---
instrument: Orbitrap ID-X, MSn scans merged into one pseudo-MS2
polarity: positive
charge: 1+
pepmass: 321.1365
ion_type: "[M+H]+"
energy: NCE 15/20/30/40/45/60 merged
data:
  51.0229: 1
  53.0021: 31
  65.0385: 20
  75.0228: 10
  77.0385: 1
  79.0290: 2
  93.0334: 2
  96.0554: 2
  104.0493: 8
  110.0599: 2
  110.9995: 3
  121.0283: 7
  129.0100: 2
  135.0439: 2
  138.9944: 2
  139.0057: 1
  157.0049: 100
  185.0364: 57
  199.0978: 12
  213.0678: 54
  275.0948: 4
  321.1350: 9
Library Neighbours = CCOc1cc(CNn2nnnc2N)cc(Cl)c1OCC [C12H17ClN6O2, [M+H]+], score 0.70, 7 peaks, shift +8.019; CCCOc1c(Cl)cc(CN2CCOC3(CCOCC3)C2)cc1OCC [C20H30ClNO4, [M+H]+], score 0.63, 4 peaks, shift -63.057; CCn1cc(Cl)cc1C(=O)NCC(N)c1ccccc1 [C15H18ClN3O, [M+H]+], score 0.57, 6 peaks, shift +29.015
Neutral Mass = 320.1292
Formula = C17H21ClN2O2
Precursor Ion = C17H22ClN2O2+
Fragments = 213.0678 C11H14ClO2+, 185.0364 C9H10ClO2+, 75.0228 C6H3+
Smiles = CCOc1cc(CNCc2ccccn2)cc(Cl)c1OCC
